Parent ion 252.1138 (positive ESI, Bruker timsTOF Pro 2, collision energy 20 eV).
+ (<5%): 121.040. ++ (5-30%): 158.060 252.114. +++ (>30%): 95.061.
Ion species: [M+H]+. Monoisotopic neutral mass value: 251.1059. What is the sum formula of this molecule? C15H13N3O. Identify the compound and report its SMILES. Cc1ccc2cc(C(=O)Nc3ccncc3)[nH]c2c1. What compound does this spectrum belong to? 6-methyl-N-(pyridin-4-yl)-1H-indole-2-carboxamide.
